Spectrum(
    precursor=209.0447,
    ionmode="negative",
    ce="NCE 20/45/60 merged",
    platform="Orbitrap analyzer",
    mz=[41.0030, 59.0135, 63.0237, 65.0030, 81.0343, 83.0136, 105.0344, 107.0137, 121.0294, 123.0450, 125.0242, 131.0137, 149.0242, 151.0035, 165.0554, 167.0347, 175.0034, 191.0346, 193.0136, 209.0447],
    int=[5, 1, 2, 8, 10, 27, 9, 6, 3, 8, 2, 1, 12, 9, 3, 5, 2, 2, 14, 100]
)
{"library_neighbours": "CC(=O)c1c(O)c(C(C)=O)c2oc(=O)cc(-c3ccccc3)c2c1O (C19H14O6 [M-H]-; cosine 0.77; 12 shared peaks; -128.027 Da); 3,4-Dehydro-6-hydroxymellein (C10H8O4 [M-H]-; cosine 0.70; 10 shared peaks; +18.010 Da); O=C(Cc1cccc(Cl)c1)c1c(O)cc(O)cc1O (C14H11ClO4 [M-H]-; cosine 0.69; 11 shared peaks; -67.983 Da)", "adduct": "[M-H]-", "candidate_formulas": "C5H11ClN4O3 (0.0 ppm), C11H11FOS (+2.4 ppm), C8H12F2O2S (-3.0 ppm), C10H10O5 (-4.0 ppm), C6H6F4N4 (-4.2 ppm)", "formula": "C10H10O5", "fragments": "193.0136 C9H5O5-; 149.0242 C8H5O3-; 81.0343 C5H5O-", "np_class": "Polyketides / Phloroglucinols / Acyl phloroglucinols", "smiles": "CC(=O)c1c(O)cc(O)c(C(C)=O)c1O", "name": "2,4-Diacetylphloroglucinol", "main_genus": "Pseudomonas"}
